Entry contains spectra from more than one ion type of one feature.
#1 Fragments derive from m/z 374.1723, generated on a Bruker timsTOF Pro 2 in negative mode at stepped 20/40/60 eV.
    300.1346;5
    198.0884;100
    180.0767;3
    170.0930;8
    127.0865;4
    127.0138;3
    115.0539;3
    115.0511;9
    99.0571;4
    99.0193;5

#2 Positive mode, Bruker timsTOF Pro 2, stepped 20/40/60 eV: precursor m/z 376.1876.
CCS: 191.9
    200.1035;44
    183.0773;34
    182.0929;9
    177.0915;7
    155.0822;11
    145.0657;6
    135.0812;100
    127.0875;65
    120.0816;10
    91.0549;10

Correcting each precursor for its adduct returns 375.1796 from 374.1723 as [M-H]-; 375.1803 from 376.1876 as [M+H]+.
formula	C19H25N3O5
fragments	from the [M-H]- precursor, 300.1346 C16H18N3O3-; 198.0884 C8H12N3O3-; 170.0930 C7H12N3O2-; 115.0511 C4H7N2O2-; 99.0193 C3H3N2O2-
smiles	CCN1CCN(CC(=O)NC(CC(=O)OC)c2ccc(C)cc2)C(=O)C1=O
